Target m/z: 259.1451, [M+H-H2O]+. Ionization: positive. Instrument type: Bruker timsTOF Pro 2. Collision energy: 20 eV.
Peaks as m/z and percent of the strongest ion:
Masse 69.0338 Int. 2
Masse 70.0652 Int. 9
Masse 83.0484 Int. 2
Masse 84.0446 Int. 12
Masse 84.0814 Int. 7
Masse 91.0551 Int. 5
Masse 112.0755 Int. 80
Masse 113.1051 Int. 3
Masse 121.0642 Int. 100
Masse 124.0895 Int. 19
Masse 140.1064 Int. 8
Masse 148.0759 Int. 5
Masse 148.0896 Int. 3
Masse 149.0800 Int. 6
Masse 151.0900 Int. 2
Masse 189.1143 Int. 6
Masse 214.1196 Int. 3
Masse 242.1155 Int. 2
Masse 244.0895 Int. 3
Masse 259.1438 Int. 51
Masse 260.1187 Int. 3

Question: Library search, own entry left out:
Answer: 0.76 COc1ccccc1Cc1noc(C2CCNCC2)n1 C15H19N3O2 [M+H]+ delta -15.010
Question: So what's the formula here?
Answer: C15H20N2O3
Question: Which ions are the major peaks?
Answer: 121.0642 C8H9O+; 112.0755 C6H10NO+; 84.0446 C4H6NO+
Question: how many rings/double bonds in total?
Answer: 7
Question: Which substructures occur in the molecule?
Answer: amide, lactam, methoxy, benzene ring
Question: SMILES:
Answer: COc1ccccc1CC(=O)NC1CCCCNC1=O
